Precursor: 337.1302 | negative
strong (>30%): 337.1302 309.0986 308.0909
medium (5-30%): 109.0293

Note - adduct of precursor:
[M-H]-
What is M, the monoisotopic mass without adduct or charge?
338.1379
Formula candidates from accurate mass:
C18H18N4O3 (-1.2 ppm), C12H19N8O2P (+1.8 ppm), C13H21F3N4OS (-4.0 ppm), C18H21ClF2N2 (+4.0 ppm), C12H24Cl2N6O (-4.1 ppm); 28 CHNOPSFCl formulas within 5 ppm
Neutral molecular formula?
C18H18N4O3
Major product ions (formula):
309.0986 C16H13N4O3-; 308.0909 C16H12N4O3-
Which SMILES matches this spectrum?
CCOc1ccc(C(=O)Nc2cccc(-c3ncn[nH]3)c2)cc1OC
MS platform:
Orbitrap ID-X
CE:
NCE 20
